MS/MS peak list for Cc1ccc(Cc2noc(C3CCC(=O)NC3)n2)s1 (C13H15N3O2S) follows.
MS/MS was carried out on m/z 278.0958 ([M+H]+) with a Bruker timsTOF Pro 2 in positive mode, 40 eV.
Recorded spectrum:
HIGH (above 30% of base peak): 111.027 [C6H7S+] | MID (5-30%): 77.040	113.030	126.038	136.022	153.048 [C7H9N2S+] | LOW (below 5%): 78.048	98.061 [C5H8NO+]	120.069 [C7H8N2+]
Ion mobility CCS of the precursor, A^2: 160.2
